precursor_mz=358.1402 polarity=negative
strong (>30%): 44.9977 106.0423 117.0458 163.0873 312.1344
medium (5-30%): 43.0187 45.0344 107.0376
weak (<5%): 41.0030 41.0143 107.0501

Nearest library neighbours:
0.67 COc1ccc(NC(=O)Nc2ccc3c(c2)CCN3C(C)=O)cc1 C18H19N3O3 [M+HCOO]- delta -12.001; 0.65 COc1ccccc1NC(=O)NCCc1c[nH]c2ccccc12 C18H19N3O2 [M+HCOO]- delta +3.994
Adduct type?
[M+HCOO]-
Possible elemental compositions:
C11H20N7O2P (+1.2 ppm), C15H21F2N3S (-1.4 ppm), C17H19N3O3 (-2.1 ppm), C9H21ClFN7O2 (-3.0 ppm), C11H24ClN3O5 (+4.9 ppm); 17 CHNOPSFCl formulas within 5 ppm
MolecularFormula:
C17H19N3O3
Major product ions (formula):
312.1344 C17H18N3O3-, 163.0873 C9H11N2O-, 117.0458 C7H5N2-, 107.0501 C7H7O-, 107.0376 C6H5NO-, 106.0423 C7H6O-, 45.0344 C2H5O-, 43.0187 C2H3O-
Best-matching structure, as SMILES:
CCOc1ccccc1C=NNC(=O)Nc1ccc(OC)cc1
Instrument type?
Orbitrap ID-X, MSn scans merged into one pseudo-MS2
Which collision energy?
NCE 15/20/40/60 merged
